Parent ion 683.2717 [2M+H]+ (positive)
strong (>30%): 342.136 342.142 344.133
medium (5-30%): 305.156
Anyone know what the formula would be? C17H19N5OS
MS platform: Bruker timsTOF Pro 2
CE: 40 eV
Collision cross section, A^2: 249.9
